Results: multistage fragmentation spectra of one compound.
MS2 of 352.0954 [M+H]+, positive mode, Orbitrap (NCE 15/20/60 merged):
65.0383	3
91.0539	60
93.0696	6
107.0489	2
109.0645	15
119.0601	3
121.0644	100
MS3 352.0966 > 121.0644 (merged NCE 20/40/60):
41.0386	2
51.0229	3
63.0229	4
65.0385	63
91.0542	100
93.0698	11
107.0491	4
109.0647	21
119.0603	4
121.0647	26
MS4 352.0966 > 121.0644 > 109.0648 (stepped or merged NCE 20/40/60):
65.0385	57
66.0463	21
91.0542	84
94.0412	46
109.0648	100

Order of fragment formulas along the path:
C15H18N3O5S+ -(C7H9N3O4S)-> C8H9O+ -(C)-> C7H9O+
1. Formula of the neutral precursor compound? C15H17N3O5S
2. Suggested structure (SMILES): COc1ccccc1CN(C1CC1)S(=O)(=O)c1[nH]ncc1C(=O)O
